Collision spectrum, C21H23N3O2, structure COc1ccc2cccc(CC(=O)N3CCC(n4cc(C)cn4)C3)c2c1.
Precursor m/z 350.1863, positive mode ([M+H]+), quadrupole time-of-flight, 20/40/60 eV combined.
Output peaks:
m/z (Th) = 70.066 83.061 128.063 141.070 152.119 156.057 171.081 250.123 268.134 350.187
Rel. Int. = 0.14 0.02 0.23 0.03 1.00 0.09 1.00 0.03 0.04 0.43
ann = [C4H8N+] [C4H7N2+] [C10H8+] [C11H9+] [C8H14N3+] [C9H6N3+] [C12H11O+] [C17H16NO+] [C17H18NO2+] [C21H24N3O2+]
